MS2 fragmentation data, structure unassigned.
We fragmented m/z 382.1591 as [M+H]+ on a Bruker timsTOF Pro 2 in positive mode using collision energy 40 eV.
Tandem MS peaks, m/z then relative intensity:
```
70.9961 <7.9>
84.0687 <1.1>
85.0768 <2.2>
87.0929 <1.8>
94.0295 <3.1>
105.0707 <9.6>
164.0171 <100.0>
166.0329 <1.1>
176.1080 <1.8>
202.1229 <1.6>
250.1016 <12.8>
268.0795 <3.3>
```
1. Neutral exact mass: 381.1511
2. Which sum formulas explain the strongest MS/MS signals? 250.1016 C12H16N3OS+, 164.0171 C8H6NOS+, 105.0707 C8H9+
3. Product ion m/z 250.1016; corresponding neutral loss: C9H8O
4. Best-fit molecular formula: C21H23N3O2S
5. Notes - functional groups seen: amide; tertiary amine; benzene ring; piperazine; furan; thiazole
6. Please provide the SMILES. Cc1ccccc1CC(=O)N1CCN(Cc2csc(-c3ccoc3)n2)CC1
7. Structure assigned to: 1-(4-{[2-(furan-3-yl)-1,3-thiazol-4-yl]methyl}piperazin-1-yl)-2-(2-methylphenyl)ethan-1-one
